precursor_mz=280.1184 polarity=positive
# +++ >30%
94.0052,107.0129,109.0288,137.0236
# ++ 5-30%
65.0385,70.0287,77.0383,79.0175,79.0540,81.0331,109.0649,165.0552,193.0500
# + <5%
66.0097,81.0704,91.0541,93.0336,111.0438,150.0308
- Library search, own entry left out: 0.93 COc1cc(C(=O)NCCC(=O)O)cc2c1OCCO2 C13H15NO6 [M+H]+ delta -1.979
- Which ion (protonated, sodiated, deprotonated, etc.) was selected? [M+H]+
- Predicted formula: C14H17NO5
- Propose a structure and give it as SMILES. COc1cc(C(=O)N2CCOCC2)cc2c1OCCO2
- Instrument: Bruker timsTOF Pro 2
- Which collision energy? 60 eV
- Collision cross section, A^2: 163.4
